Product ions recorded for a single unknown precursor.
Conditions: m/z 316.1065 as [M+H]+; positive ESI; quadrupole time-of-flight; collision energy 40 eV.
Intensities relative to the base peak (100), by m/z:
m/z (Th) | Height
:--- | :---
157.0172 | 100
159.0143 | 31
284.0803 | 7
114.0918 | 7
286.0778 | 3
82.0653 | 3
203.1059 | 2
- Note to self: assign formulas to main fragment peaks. 284.0803 C12H15ClN3O3+; 157.0172 C6H6ClN2O+; 114.0918 C6H12NO+
- The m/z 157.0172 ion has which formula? C6H6ClN2O+
- Elemental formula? C13H18ClN3O4
- Rings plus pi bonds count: 6
- Which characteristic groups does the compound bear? carboxylic acid; amide; methoxy; pyrrolidine; pyrazole; aryl chloride
- In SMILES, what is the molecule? C1CCC(COC)(C(=O)O)N1C(=O)c1nn(C)c(C)c1Cl
